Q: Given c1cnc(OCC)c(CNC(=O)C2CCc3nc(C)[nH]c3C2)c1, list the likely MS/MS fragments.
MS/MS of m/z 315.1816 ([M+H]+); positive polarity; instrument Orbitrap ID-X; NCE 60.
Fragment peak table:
peak_list:
  - [67.0541, 8, "C5H7+"]
  - [80.0493, 25, "C5H6N+"]
  - [92.0493, 3, "C6H6N+"]
  - [94.0650, 32, "C6H8N+"]
  - [96.0443, 4, "C5H6NO+"]
  - [108.0443, 100, "C6H6NO+"]
  - [110.0600, 36, "C6H8NO+"]
  - [133.0760, 5, "C8H9N2+"]
  - [135.0916, 60, "C8H11N2+"]
  - [136.0757, 30, "C8H10NO+"]
  - [163.0867, 9, "C9H11N2O+"]
  - [163.1230, 3, "C10H15N2+"]
